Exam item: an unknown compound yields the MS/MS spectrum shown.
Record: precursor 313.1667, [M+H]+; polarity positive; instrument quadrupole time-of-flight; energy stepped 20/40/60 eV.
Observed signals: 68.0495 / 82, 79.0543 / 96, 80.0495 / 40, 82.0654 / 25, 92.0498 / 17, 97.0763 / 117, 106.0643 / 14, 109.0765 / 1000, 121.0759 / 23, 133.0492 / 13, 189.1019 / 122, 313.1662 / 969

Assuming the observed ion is [M+H]+, M is 313.1667 - 1.0073 = 312.1594 Da.
Entry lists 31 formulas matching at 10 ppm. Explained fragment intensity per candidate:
C10H20N10S +0.4 ppm, 99%
C14H21FN4O3 -1.1 ppm, 100%
C17H20N4O2 +2.6 ppm, 99%
C12H21ClN8 +5.3 ppm, 99%
NOTE: C17H20N4O2 and C14H21FN4O3 tie on coverage -> reporting C17H20N4O2 (+2.6 ppm, RDBE 10)
Product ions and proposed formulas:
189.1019 C11H13N2O+, loss of C6H8N2O
109.0765 C6H9N2+, loss of C11H12N2O2
97.0763 C5H9N2+, loss of C12H12N2O2
80.0495 C5H6N+, loss of C12H15N3O2
79.0543 C6H7+, loss of C11H14N4O2
68.0495 C4H6N+, loss of C13H15N3O2
Bond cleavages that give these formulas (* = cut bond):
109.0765 *Cn1nc(C)cc1C
97.0763 *n1nc(C)cc1C
79.0543 *c1ccc(*)cc1
These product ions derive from Cc1cc(C)n(CC(=O)Nc2ccc(N3CCCC3=O)cc2)n1, molecular formula C17H20N4O2.
